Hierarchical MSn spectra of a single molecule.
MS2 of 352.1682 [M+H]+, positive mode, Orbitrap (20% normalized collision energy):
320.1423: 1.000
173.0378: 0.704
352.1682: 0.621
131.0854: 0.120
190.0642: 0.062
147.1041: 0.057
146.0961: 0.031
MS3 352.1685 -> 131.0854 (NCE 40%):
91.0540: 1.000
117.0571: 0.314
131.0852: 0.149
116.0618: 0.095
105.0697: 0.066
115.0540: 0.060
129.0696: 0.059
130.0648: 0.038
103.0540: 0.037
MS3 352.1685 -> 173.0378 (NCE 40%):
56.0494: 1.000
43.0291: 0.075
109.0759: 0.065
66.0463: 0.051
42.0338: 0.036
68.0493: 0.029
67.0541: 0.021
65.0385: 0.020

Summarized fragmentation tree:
C17H26N3O3S+ -(C7H15N3O3S)-> C10H11+
C17H26N3O3S+ -(C11H17NO)-> C6H9N2O2S+
Which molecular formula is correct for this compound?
C17H25N3O3S
Tentative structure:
CCC(CNS(=O)(=O)c1c(C)nn(C)c1C)(OC)c1ccccc1
